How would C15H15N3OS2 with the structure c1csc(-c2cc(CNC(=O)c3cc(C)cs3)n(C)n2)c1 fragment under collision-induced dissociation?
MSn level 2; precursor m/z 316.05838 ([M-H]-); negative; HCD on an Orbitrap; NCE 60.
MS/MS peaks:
**LARGE (30-100%)** 97.01104
**MEDIUM (5-30%)** 107.99049, 56.97984, 54.03428
